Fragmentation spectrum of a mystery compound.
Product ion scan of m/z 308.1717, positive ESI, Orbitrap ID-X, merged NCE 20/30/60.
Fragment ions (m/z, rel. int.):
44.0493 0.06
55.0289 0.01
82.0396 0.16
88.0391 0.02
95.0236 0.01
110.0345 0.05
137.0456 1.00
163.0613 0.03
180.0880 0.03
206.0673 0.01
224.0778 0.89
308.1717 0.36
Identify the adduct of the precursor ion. [M+H]+
Formula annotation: C14H21N5O3
Annotation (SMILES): CC(C)CC(C)OC(=O)NC(C)c1nnc2c(=O)[nH]ccn12
